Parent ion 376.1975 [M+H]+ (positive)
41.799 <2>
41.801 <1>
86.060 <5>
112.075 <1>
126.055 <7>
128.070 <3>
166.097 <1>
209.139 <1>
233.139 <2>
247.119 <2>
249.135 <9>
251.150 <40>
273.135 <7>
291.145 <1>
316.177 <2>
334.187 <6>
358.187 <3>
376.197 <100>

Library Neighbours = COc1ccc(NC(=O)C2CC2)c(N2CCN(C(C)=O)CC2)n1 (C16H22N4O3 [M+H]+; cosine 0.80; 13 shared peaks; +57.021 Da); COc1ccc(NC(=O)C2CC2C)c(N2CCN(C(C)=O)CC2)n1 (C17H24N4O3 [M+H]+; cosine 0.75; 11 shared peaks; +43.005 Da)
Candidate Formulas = C15H29ClF3N3O2 (+0.5 ppm), C16H33ClF2NO2P (-0.9 ppm), C18H25N5O4 (-1.1 ppm), C20H32Cl2FN (+1.7 ppm), C10H27ClFN9O3 (-1.9 ppm); 29 CHNOPSFCl formulas within 5 ppm
Formula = C18H25N5O4
Neutral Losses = C2H2O (ketene) to 334.187
Rdbe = 9
Name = N-[2-(4-acetylpiperazin-1-yl)-6-methoxypyridin-3-yl]-2-oxopiperidine-4-carboxamide
Smiles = COc1ccc(NC(=O)C2CCNC(=O)C2)c(N2CCN(C(C)=O)CC2)n1
Instrument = Orbitrap ID-X
Collision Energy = 20% (normalized)
